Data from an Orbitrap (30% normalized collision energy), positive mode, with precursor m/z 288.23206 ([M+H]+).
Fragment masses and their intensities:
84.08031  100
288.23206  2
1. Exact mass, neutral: 287.2249
2. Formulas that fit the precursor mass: C19H29NO (-0.5 ppm), C16H30FNO2 (-4.4 ppm), C12H26FN7 (+4.9 ppm)
3. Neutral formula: C19H29NO
4. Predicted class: Organonitrogen compounds / Amines
5. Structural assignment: OC(CCN1CCCC1)(c1ccccc1)C1CCCCC1
6. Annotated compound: PROCYCLIDINE
